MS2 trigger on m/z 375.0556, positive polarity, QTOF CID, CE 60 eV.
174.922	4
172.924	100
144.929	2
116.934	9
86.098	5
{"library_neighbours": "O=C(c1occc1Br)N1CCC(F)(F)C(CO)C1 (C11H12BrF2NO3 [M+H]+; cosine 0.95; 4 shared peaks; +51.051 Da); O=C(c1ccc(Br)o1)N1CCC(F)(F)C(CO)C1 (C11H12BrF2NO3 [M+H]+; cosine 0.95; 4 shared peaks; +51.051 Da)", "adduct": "[M+H]+", "formula": "C14H19BrN2O5", "smiles": "COC(=O)C(CC(C)C)NC(=O)CNC(=O)c1ccc(Br)o1"}
